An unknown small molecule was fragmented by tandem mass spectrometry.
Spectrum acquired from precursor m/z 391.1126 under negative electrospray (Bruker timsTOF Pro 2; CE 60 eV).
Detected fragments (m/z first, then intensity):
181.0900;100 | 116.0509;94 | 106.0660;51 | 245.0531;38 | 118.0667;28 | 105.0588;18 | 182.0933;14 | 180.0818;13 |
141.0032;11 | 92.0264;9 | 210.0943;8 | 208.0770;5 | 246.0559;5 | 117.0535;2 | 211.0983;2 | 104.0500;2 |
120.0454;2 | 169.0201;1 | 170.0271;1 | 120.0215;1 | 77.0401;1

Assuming [M-H]-, subtracting the adduct gives 391.1126 + 1.0073 = 392.1199 Da for the neutral.
Formula: C22H20N2O3S, +1.1 ppm, RDBE 14 (one of 163 candidates at 10 ppm).
Going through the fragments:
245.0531 C13H11NO2S-, loss of C9H8NO
180.0818 C13H10N-, loss of C9H9NO3S
141.0032 C6H5O2S-, loss of C16H14N2O
118.0667 C8H8N-, loss of C14H11NO3S
116.0509 C8H6N-, loss of C14H13NO3S
106.0660 C7H8N-, loss of C15H11NO3S
105.0588 C7H7N-, loss of C15H12NO3S
Note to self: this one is Cc1ccc(NS(=O)(=O)c2ccc(C(=O)N3CCc4ccccc43)cc2)cc1, C22H20N2O3S.
